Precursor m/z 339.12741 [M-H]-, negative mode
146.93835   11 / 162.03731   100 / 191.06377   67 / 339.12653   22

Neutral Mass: 340.1358
Candidate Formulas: C16H22FN2O3P (-1.5 ppm), C17H22ClFN2O2 (-2.1 ppm), C18H20N4OS (-3.2 ppm), C19H26Cl2O (-4.1 ppm); 31 CHNOPSFCl formulas within 5 ppm
Formula: C18H20N4OS
Smiles: N(Cc1cccnc1)C(=O)CN(C)c1nc2c(C)ccc(C)c2s1
Instrument: Orbitrap ID-X
Collision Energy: NCE 30
